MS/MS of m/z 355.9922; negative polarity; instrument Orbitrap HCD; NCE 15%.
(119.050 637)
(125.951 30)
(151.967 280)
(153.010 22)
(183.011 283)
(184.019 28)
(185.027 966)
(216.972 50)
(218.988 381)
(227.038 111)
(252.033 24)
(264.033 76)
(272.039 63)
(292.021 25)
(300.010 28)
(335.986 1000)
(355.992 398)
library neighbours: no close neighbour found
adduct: [M-H]-
candidate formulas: C12H8ClN3O8 (-1.4 ppm), C12H14Cl2FNO4S (-2.8 ppm), C9H8ClN9OS2 (+3.6 ppm), C16H5ClF5NO (+4.2 ppm), C8H10Cl2FN7O2S (+4.8 ppm); 70 CHNOPSFCl formulas within 5 ppm
formula: C12H14Cl2FNO4S
neutral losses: FH (hydrogen fluoride) to 335.986
class: Benzene and substituted derivatives / Benzenesulfonyl compounds
smiles: CS(=O)(=O)c1ccc(C(O)C(CF)NC(=O)C(Cl)Cl)cc1
name: Florfenicol
